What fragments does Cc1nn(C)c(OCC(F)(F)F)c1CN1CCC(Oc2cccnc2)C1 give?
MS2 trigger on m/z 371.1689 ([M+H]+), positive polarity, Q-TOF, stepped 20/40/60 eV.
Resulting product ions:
95.061 6 = C5H7N2+
123.056 21 = C6H7N2O+
124.063 28 = C6H8N2O+
207.074 100 = C8H10F3N2O+
Ion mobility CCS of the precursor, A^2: 181.3
